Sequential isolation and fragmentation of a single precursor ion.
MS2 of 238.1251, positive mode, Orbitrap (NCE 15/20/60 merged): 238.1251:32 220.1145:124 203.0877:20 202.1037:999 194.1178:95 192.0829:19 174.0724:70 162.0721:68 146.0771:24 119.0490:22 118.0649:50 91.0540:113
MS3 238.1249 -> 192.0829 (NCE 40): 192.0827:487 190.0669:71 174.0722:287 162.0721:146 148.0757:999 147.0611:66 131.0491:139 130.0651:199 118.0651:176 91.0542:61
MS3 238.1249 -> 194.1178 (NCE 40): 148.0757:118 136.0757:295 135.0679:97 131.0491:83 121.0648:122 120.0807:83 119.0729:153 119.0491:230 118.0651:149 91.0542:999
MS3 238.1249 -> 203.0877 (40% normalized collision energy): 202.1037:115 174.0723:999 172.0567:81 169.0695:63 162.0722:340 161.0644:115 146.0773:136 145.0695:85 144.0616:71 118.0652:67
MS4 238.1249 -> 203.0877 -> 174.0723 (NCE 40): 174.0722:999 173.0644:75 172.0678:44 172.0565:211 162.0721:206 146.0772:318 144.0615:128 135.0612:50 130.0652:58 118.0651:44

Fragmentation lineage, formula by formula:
C11H17BNO4+ -(C2H6O)-> C9H11BNO3+
C11H17BNO4+ -(BHO2)-> C11H16NO2+
C11H17BNO4+ -(H5NO)-> C11H12BO3+
1. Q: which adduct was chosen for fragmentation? [M+H]+
2. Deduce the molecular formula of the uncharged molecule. C11H16BNO4
3. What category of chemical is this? Phenol ethers
4. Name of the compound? Epetraborole
5. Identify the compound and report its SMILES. NCC1OB(O)c2c(OCCCO)cccc21
